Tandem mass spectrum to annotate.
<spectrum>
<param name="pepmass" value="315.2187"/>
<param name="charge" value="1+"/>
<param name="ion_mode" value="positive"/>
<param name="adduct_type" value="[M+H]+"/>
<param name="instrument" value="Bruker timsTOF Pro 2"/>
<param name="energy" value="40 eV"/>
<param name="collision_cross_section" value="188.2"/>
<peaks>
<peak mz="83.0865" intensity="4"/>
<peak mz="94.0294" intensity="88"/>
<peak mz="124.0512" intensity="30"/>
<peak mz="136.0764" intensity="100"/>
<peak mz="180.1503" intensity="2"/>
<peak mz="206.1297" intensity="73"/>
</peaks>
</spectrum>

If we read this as [M+H]+, the neutral should be 315.2187 - 1.0073 = 314.2114 Da.
13 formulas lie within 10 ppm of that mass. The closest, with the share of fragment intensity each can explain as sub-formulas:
C15H27FN4O2 -1.2 ppm, 100%
C18H26N4O +2.4 ppm, 100%
C16H31N2O2P -2.8 ppm, 100%
Rather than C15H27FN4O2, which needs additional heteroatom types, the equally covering C18H26N4O is selected (+2.4 ppm, RDBE 8).
Reading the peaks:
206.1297 C11H16N3O+, loss of C7H11N
136.0764 C8H10NO+, loss of C10H17N3
124.0512 C5H6N3O+, loss of C13H21N
94.0294 C5H4NO+, loss of C13H23N3
83.0865 C6H11+, loss of C12H16N4O
Suggested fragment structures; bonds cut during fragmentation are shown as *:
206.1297 *C(=O)Nc1cc(C2CCCCC2)nn1C
136.0764 *C(=O)c1cccn1C(C)C
124.0512 *C(=O)Nc1cc(*)nn1C
94.0294 *C(=O)c1cccn1*
Annotated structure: N-(3-cyclohexyl-1-methyl-1H-pyrazol-5-yl)-1-(propan-2-yl)-1H-pyrrole-2-carboxamide (C18H26N4O), CC(C)n1cccc1C(=O)Nc1cc(C2CCCCC2)nn1C
